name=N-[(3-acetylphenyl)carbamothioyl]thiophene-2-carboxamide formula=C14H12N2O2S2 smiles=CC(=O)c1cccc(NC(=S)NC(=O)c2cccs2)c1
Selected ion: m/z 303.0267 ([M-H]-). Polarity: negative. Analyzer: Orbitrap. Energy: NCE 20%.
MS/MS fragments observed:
|mz|Height|
|---:|---:|
|126.001|100|
|41.998|24|
|176.017|15|
|244.043|6|
|57.975|4|
|159.056|2|
